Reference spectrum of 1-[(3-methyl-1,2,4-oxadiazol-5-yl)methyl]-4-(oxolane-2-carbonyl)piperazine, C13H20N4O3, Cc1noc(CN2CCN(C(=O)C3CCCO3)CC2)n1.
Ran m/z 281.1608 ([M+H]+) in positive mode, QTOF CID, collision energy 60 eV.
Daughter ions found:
70.0298: 4% C3H4NO+
70.0656: 21% C4H8N+
71.0497: 100% C4H7O+
72.0454: 3% C3H6NO+
82.0658: 4% C5H8N+
83.0608: 8% C4H7N2+
84.0686: 16% C4H8N2+
97.0293: 2% C5H5O2+
97.0770: 5% C5H9N2+
98.0605: 10% C5H8NO+
98.0847: 6% C5H10N2+
99.0923: 38% C5H11N2+
101.1073: 3% C5H13N2+
112.0754: 2% C6H10NO+
125.0709: 2% C6H9N2O+
